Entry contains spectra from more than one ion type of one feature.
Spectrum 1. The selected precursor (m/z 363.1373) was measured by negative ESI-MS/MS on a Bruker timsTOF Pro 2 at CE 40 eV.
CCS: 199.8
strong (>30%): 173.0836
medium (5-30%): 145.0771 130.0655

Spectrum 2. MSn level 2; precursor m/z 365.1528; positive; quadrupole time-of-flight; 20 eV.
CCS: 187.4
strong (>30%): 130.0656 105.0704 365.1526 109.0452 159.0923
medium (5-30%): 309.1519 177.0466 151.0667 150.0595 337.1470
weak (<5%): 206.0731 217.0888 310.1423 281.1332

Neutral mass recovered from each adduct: 364.1446 from 363.1373 as [M-H]-, 364.1455 from 365.1528 as [M+H]+.
- State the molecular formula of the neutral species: C19H17FN6O
- Fragment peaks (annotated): from the [M+H]+ precursor, 177.0466 C9H6FN2O+, 151.0667 C8H8FN2+, 150.0595 C8H7FN2+, 109.0452 C7H6F+, 105.0704 C8H9+
- What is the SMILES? Cc1ccc(Cc2nnn(Cc3nc(Cc4cccc(F)c4)no3)n2)cc1
